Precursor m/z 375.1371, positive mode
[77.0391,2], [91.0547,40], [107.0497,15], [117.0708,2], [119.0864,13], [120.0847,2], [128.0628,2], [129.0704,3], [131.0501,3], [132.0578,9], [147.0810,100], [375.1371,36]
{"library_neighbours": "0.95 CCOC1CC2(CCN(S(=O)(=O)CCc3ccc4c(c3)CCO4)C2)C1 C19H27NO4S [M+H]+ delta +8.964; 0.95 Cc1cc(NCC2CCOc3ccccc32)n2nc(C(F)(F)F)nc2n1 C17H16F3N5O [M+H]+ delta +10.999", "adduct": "[M+H]+", "formula": "C19H22N2O4S", "fragments": "147.0810 C10H11O+, 132.0578 C9H8O+, 119.0864 C9H11+, 107.0497 C7H7O+, 91.0547 C7H7+", "groups": "amide, sulfonamide, benzene ring", "smiles": "CN(C)C(=O)c1ccc(S(=O)(=O)NCC2CCOc3ccccc32)cc1", "instrument": "Bruker timsTOF Pro 2", "collision_energy": "20/40/60 eV combined", "ccs": "179.3"}
